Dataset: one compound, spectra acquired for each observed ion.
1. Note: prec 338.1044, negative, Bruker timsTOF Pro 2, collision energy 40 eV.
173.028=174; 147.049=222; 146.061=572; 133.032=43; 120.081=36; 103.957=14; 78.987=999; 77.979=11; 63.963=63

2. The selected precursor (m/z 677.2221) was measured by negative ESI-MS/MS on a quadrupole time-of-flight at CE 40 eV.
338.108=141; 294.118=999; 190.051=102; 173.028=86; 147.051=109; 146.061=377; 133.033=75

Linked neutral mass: 339.1117 from 338.1044 as [M-H]-, 339.1147 from 677.2221 as [2M-H]-
Question: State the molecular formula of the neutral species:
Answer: C16H21NO5S
Question: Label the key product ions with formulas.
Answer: from the [2M-H]- precursor, 338.108 C16H20NO5S-, 294.118 C15H20NO3S-, 190.051 C10H8NO3-, 173.028 C7H9O3S-, 146.061 C9H8NO-
Question: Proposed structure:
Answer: c1cc(NC(=O)CS(=O)(=O)C2CCCC2)cc(C(C)C(=O)O)c1
